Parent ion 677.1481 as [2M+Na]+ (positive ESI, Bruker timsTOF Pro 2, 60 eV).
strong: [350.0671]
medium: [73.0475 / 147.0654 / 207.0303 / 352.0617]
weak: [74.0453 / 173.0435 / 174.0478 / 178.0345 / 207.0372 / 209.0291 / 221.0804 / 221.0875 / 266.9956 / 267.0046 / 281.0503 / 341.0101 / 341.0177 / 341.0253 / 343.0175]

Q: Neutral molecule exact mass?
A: 327.0790
Q: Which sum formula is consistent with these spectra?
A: C15H13N5O2S
Q: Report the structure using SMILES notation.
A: Cc1oc(-c2ccsc2)nc1Cn1cnc2c(cnn2C)c1=O
